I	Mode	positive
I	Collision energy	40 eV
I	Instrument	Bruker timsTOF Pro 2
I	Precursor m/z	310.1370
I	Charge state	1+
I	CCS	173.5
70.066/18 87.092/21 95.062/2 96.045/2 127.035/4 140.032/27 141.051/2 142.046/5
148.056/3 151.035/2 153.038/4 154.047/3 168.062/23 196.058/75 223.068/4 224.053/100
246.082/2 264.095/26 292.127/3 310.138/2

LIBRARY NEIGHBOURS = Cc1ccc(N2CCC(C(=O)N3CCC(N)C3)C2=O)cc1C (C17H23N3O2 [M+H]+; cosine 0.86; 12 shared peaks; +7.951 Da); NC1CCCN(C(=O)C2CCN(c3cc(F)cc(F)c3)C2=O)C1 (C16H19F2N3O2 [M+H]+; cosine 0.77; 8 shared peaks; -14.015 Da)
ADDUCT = [M+H]+
FORMULA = C15H17F2N3O2
DIAGNOSTIC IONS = 70.066 = pyrrolinium (proline/pyrrolidine immonium)
SMILES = c1(F)cc(N2CCC(C(=O)N3CCC(N)C3)C2=O)ccc1F
